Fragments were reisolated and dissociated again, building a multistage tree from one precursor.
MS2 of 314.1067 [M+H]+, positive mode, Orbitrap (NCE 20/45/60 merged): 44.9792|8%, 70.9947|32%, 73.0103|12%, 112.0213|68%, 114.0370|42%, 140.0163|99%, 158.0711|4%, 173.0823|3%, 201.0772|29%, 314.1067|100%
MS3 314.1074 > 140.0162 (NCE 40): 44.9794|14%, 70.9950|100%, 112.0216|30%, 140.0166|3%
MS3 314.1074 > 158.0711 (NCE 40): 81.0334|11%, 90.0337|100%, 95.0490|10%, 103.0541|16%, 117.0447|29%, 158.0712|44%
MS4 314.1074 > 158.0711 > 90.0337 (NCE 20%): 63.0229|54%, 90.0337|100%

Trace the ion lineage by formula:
C15H16N5OS+ -(C9H10N4)-> C6H6NOS+
C15H16N5OS+ -(C6H8N2OS)-> C9H8N3+ -(C3H4N2)-> C6H4N+
Q: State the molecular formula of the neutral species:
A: C15H15N5OS
Q: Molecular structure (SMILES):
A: Cc1nc(-c2cccc(NC(=O)c3sc(C)nc3C)c2)n[nH]1
